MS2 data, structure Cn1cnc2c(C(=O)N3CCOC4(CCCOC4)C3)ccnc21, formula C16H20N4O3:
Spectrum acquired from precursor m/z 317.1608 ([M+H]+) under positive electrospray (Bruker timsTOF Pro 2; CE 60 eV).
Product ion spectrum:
Large (above 30% of base peak): m/z 132.0564
Medium (5-30%): m/z 91.0295	105.0454	150.0673	159.0675	160.0525
Small (below 5%): m/z 78.0345	97.0655	117.0328
Collision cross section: 171.2
